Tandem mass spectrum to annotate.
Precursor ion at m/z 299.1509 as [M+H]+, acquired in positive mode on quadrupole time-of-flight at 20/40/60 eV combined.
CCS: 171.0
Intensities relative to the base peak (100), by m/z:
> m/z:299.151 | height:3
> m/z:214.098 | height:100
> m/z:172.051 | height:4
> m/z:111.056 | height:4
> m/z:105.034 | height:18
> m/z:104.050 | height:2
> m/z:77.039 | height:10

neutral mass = 298.1430
fragments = 214.098 C12H12N3O+; 105.034 C7H5O+; 77.039 C6H5+
diagnostic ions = 77.039 = phenyl
formula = C16H18N4O2
rdbe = 10
smiles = O=C(NC1CC1)C1CCCN1c1noc(-c2ccccc2)n1
